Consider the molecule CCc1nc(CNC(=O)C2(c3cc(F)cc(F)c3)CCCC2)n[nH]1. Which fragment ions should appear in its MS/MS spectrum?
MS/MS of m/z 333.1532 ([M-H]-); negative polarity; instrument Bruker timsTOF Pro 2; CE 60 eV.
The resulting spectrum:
{"peak_list": {"153.0522": [1.000, "C9H7F2-"], "179.0682": [0.580, "C11H9F2-"], "113.0205": [0.425, "C6H3F2-"], "177.0512": [0.331, "C11H7F2-"], "181.0837": [0.266, "C11H11F2-"], "133.0452": [0.218, "C9H6F-"], "93.0141": [0.131, "C6H2F-"], "159.0603": [0.054, "C11H8F-"], "96.0561": [0.048, "C4H6N3-"], "127.0361": [0.046, "C7H5F2-"], "163.0383": [0.040, "C10H5F2-"], "81.0332": 0.034, "151.0352": [0.031, "C9H5F2-"], "96.0604": 0.021}}
CCS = 183.4
